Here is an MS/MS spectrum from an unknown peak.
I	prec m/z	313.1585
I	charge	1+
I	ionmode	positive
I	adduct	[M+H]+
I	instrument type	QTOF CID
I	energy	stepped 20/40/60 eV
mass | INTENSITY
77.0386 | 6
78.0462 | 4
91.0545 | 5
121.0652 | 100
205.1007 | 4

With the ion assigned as [M+H]+, the free molecule has mass 313.1585 - 1.0073 = 312.1512.
Accurate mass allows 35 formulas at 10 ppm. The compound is C15H24N2O3S (+1.5 ppm, 5 rings plus double bonds).
Assigned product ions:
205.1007 C8H17N2O2S+, loss of C7H8O
121.0652 C8H9O+, loss of C7H16N2O2S; methoxybenzyl
91.0545 C7H7+, loss of C8H18N2O3S; benzyl/tropylium
78.0462 C6H6+, loss of C9H19N2O3S
77.0386 C6H5+, loss of C9H20N2O3S; phenyl
Give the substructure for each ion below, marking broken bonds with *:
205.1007 *CN(C)S(=O)(=O)N1CCCC(C)C1
121.0652 *Cc1ccc(OC)cc1
91.0545 *Cc1ccc(*)cc1
78.0462 *c1ccc(*)cc1
It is N-[(4-methoxyphenyl)methyl]-N,3-dimethylpiperidine-1-sulfonamide, C15H24N2O3S; SMILES string COc1ccc(CN(C)S(=O)(=O)N2CCCC(C)C2)cc1.
